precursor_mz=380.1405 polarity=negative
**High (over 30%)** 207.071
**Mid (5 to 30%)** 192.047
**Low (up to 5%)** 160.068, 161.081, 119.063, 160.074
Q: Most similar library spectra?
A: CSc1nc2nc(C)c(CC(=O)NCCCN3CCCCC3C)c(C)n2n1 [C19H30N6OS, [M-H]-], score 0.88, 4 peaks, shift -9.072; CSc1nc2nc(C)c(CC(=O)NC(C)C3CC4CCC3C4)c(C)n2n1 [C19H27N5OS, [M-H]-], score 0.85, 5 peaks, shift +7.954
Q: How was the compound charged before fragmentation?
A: [M+HCOO]-
Q: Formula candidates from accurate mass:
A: C15H27ClNO3P (+1.8 ppm), C15H21N5O2S (+2.1 ppm), C8H24ClFN7O2P (+6.4 ppm); 48 CHNOPSFCl formulas within 10 ppm
Q: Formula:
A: C15H21N5O2S
Q: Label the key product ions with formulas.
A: 207.071 C9H11N4S-
Q: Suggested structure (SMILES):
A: C(NC(=O)Cc1c(C)nc2nc(SC)nn2c1C)C1CCCO1
Q: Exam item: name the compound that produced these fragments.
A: 2-[5,7-dimethyl-2-(methylsulfanyl)-[1,2,4]triazolo[1,5-a]pyrimidin-6-yl]-N-[(oxolan-2-yl)methyl]acetamide
Q: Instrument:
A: Bruker timsTOF Pro 2
Q: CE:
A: 40 eV
Q: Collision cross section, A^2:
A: 194.7
